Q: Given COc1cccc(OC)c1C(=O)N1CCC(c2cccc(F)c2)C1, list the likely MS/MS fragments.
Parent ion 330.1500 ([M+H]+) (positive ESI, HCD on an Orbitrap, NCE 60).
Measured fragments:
165.054:100[C9H9O3+] 150.031:43[C8H6O3+] 122.036:22[C7H6O2+] 107.013:7 79.054:5[C6H7+] 109.045:5[C7H6F+] 95.049:4[C6H7O+] 107.049:3[C7H7O+] 135.044:3[C8H7O2+] 149.076:2[C10H10F+] 77.038:2[C6H5+]
